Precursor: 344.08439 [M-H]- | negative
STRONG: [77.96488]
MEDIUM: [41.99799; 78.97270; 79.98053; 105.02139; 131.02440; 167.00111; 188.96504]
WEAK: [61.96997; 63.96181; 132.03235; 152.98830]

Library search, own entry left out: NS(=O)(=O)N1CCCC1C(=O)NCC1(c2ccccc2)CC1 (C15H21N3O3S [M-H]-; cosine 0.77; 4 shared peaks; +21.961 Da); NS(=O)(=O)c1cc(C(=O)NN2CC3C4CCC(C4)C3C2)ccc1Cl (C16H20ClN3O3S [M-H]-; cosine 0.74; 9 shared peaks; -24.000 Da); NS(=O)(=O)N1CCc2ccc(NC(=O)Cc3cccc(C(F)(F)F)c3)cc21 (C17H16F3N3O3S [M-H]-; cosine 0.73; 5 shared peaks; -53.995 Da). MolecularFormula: C14H20ClN3O3S. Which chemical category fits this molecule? Benzenoids > Benzene and substituted derivatives > Benzenesulfonamides. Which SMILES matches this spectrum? CC1CCCC(C)N1NC(=O)c1ccc(Cl)c(S(N)(=O)=O)c1. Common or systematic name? clopamide. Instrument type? Orbitrap ID-X. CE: NCE 60%.
